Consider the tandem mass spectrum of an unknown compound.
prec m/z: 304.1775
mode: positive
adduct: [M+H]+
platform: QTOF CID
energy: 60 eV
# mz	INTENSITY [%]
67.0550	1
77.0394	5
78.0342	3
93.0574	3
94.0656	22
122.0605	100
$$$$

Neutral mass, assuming [M+H]+: 304.1775 - 1.0073 = 303.1702 Da.
Taking C15H21N5O2 from the 14 candidates at 10 ppm (+2.3 ppm error, RDBE 8).
The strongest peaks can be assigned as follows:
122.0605 C7H8NO+, loss of C8H14N4O
94.0656 C6H8N+, loss of C9H14N4O2
77.0394 C6H5+, loss of C9H17N5O2
Cleavage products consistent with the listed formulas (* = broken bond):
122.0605 *C(=O)c1ccc(C)n1C
94.0656 *c1ccc(C)n1C
Taken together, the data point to 1-(1,5-dimethyl-1H-pyrrole-2-carbonyl)-3-[(1H-1,2,3-triazol-1-yl)methyl]piperidin-3-ol (C15H21N5O2; Cc1ccc(C(=O)N2CCCC(O)(Cn3ccnn3)C2)n1C).
